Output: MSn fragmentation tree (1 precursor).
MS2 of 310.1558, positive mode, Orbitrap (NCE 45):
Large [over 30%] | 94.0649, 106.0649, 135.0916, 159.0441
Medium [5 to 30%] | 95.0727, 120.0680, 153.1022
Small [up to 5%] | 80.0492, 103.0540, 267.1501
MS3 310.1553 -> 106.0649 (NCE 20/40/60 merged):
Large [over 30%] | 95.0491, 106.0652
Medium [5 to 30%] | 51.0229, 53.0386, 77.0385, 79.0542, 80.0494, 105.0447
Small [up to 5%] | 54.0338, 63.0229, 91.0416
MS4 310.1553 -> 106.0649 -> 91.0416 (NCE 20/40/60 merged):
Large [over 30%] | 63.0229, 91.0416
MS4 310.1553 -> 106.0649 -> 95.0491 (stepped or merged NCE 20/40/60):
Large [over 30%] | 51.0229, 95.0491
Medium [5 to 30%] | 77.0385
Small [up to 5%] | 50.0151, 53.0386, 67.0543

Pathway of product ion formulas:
C18H20N3O2+ -(C11H12N2O2)-> C7H8N+ -(CH3)-> C6H5N+
The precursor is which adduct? [M+H]+. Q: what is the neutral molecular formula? C18H19N3O2. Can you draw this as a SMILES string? Cc1c(C(=O)NCc2cccc(N(C)C)n2)oc2ccccc12.
